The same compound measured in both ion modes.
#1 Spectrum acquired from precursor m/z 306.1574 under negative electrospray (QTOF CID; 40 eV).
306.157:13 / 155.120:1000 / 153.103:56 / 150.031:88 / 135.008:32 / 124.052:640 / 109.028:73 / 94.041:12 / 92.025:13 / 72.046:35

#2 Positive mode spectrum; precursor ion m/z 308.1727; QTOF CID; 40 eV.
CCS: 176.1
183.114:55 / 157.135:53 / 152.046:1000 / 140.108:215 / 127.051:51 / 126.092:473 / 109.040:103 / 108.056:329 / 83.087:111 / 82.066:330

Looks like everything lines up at 307.1647 from 306.1574 as [M-H]-, 307.1654 from 308.1727 as [M+H]+ neutral.
1. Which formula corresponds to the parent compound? C14H21N5O3
2. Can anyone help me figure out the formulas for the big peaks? from the [M-H]- precursor, 155.120 C8H15N2O-; 153.103 C8H13N2O-; 150.031 C6H4N3O2-; 124.052 C5H6N3O-; 72.046 C3H6NO-
3. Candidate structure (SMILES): c1cc(NC(=O)N2CCC(CC(=O)NC)CC2)nc(OC)n1
